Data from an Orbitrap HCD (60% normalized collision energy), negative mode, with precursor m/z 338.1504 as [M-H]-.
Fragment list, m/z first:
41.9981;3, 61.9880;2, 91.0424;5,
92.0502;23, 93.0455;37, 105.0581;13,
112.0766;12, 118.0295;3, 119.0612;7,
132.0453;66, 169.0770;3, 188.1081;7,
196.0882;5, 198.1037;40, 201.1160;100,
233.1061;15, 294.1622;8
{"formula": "C19H21N3O3", "smiles": "C1CCC(C(=O)Nc2cccc(CNc3cccc(C(=O)O)n3)c2)C1"}
